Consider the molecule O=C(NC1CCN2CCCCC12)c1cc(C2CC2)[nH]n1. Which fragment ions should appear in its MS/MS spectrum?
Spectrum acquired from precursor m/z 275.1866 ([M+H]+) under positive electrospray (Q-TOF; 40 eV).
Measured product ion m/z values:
No.	mz	RelativeIntensity
1	96.081	35
2	122.097	5
3	124.113	100
4	135.056	20
5	229.146	4
6	275.187	14
